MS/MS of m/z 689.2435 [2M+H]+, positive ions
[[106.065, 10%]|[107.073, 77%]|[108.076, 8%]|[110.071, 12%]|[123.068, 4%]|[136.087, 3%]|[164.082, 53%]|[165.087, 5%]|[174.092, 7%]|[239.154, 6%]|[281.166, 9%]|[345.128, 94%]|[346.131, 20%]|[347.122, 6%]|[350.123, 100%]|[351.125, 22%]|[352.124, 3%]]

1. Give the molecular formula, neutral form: C18H20N2O3S
2. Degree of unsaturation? 10
3. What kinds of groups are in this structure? amide, aniline nitrogen, sulfonamide, benzene ring
4. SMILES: CC(=O)N1CCCc2ccc(S(=O)(=O)Nc3ccc(C)cc3)cc21
5. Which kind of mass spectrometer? Bruker timsTOF Pro 2
6. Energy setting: 20/40/60 eV combined
7. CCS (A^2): 253.2
